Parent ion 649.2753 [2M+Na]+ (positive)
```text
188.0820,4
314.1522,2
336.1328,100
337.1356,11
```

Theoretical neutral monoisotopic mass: 313.1426. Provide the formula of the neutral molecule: C17H19N3O3. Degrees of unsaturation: 10. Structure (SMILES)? O=C(CC1CCCCO1)Nc1ncc(Oc2ccccc2)cn1. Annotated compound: 2-(oxan-2-yl)-N-(5-phenoxypyrimidin-2-yl)acetamide. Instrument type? Bruker timsTOF Pro 2. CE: 60 eV. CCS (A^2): 257.8.
